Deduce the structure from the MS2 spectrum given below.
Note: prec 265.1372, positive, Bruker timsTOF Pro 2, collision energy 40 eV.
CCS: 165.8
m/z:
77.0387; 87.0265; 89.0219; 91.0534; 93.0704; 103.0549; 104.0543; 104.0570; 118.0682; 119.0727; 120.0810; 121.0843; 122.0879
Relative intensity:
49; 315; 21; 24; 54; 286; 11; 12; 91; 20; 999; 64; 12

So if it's [M+H]+, the molecule itself is 265.1372 - 1.0073 = 264.1299 Da.
Formula: C14H20N2OS, +1.1 ppm, RDBE 6 (one of 16 candidates at 10 ppm).
Peak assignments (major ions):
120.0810 C8H10N+, loss of C6H11NOS; phenylalanine immonium
118.0682 C5H12NS+, loss of C9H9NO
103.0549 C8H7+, loss of C6H14N2OS
93.0704 C7H9+, loss of C7H12N2OS
87.0265 C4H7S+, loss of C10H14N2O
77.0387 C6H5+, loss of C8H16N2OS; phenyl
Rough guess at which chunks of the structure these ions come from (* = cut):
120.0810 *C(N)Cc1ccccc1
118.0682 *N(C)C1CCSC1
103.0549 *C(*)Cc1ccccc1
93.0704 *Cc1ccccc1
These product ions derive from CN(C(=O)C(N)Cc1ccccc1)C1CCSC1, molecular formula C14H20N2OS.
